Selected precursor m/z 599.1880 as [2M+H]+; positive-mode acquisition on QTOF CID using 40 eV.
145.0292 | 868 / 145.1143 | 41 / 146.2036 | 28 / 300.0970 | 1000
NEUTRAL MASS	299.0906
FORMULA	C15H13N3O4
PRECURSOR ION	C30H27N6O8+
GROUPS	amide, benzene ring, morpholine, furan
SMILES	O=C(c1coc2ccccc12)N1CCOCC1c1ncon1
